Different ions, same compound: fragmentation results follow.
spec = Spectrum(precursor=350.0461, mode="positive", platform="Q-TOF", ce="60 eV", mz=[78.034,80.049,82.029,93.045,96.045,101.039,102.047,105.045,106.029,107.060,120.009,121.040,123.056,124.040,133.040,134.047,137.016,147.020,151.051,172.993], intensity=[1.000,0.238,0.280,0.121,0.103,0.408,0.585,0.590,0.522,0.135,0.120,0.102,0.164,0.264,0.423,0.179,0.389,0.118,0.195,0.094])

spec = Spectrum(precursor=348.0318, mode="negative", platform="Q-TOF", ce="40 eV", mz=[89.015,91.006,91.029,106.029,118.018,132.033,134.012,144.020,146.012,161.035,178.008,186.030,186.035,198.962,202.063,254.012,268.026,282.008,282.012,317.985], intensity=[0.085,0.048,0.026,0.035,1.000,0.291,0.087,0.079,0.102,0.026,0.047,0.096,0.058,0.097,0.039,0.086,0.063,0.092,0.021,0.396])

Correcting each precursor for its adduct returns 349.0388 from 350.0461 as [M+H]+; 349.0391 from 348.0318 as [M-H]-.
1. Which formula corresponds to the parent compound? C16H13Cl2N3O2
2. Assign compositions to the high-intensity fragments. from the [M-H]- precursor, 317.985 C14H6Cl2N3O2-; 282.008 C14H5ClN3O2-; 198.962 C8H3Cl2NO-; 178.008 C9H5ClNO-; 144.020 C7H2N3O-
3. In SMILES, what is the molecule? Cc1noc2ncc(C(=O)NC(C)c3ccc(Cl)cc3Cl)cc12
